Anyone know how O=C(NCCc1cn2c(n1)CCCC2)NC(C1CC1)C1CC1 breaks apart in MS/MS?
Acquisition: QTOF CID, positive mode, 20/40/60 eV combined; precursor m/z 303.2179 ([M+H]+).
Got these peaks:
m/z,Rel. Int.
192.1139,100
149.1079,30
166.1345,16
303.2183,11
136.1003,6
107.0610,5
137.1073,4
108.0686,3
95.0861,3
